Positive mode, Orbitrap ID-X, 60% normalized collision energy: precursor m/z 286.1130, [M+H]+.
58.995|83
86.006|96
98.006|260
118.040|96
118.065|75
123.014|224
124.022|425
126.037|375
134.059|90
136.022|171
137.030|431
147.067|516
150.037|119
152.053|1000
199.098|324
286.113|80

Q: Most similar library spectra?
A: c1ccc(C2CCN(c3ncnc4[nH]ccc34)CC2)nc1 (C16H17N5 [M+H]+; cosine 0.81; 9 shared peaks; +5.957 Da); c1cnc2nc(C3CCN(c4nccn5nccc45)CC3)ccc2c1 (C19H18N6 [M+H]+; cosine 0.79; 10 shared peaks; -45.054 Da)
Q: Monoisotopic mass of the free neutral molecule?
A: 285.1048
Q: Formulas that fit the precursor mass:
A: C11H16FN5OS (-0.8 ppm), C9H18F2N3O3P (+1.2 ppm), C15H21Cl2N (+2.2 ppm), C14H15N5S (+3.2 ppm), C13H20ClN3S (-3.2 ppm); 14 CHNOPSFCl formulas within 5 ppm
Q: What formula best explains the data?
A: C14H15N5S
Q: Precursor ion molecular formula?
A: C14H16N5S+
Q: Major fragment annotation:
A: 152.053 C8H10NS+; 147.067 C7H7N4+; 137.030 C7H7NS+
Q: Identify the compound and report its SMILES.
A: [nH]1ccc2c(N3CCC(c4nccs4)CC3)ncnc12
